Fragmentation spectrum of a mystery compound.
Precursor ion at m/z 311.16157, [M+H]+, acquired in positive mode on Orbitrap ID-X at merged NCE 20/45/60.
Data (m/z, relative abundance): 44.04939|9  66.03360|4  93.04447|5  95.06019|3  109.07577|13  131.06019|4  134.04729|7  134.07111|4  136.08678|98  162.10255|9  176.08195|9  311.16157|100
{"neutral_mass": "310.1542", "precursor_ion": "C16H19N6O+", "fragments": "176.08195 C9H10N3O+, 162.10255 C9H12N3+, 136.08678 C7H10N3+, 134.07111 C7H8N3+, 134.04729 C7H6N2O+, 131.06019 C8H7N2+, 93.04447 C5H5N2+, 44.04939 C2H6N+", "formula": "C16H18N6O", "groups": "aniline nitrogen; benzene ring; piperazine; imidazole; pyrimidine", "smiles": "[nH]1c(=O)[nH]c2c(N3CCN(c4ncncc4C)CC3)cccc12"}
